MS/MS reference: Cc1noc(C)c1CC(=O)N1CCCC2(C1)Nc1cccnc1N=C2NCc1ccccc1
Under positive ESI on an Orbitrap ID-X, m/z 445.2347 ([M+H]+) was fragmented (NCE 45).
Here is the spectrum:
91.0539 (100), 172.0867 (9), 174.1026 (51), 191.1288 (17), 201.1131 (16), 291.1615 (7), 308.1870 (9), 310.1659 (9), 328.1769 (58), 338.1612 (8), 445.2346 (50)
